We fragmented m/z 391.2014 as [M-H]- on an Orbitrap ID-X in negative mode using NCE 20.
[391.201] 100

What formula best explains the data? C24H28N2O3
